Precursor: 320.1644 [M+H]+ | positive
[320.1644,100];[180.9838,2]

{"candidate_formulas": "C21H21NO2 (-0.3 ppm), C8H20F3N7O3 (-2.7 ppm), C16H24F3NS (-3.2 ppm), C18H22FNO3 (-3.9 ppm); 16 CHNOPSFCl formulas within 5 ppm", "formula": "C21H21NO2", "instrument": "Orbitrap ID-X", "collision_energy": "NCE 20%"}
